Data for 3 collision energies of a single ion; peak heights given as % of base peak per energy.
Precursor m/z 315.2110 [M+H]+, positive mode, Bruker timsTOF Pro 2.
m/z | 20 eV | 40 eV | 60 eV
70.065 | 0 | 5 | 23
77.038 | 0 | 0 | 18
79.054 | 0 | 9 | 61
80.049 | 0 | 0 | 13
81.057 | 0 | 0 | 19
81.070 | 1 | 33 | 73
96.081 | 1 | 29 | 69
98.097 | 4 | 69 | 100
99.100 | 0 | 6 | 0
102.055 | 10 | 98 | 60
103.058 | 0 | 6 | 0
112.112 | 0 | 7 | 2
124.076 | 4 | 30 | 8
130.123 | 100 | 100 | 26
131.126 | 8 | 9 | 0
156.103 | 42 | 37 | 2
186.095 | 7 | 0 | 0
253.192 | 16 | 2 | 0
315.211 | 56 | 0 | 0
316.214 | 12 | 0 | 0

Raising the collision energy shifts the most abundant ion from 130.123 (C7H16NO+) to 98.097 (C6H12N+).
Annotate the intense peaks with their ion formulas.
253.192 C14H25N2O2+, 156.103 C8H14NO2+, 130.123 C7H16NO+, 124.076 C7H10NO+, 98.097 C6H12N+, 96.081 C6H10N+, 81.070 C6H9+, 81.057 C5H7N+
Give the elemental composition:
C16H30N2O2S
Title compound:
N-[3-(ethylsulfanyl)cyclohexyl]-3-(methoxymethyl)piperidine-1-carboxamide
Q: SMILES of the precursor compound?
C1(SCC)CCCC(NC(=O)N2CCCC(COC)C2)C1
